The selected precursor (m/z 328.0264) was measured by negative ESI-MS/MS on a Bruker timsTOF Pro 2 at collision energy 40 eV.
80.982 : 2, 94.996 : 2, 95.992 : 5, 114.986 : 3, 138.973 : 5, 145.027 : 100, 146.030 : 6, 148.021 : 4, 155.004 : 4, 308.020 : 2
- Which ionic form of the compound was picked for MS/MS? [M-H]-
- Calc. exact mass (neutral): 329.0333
- Formula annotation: C14H10F3NO3S
- Fragment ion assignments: 145.027 C7H4F3-, 138.973 C5HNO2S-, 95.992 C4H2NS-
- Any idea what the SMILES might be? COC(=O)c1csc(NC(=O)c2ccccc2C(F)(F)F)c1
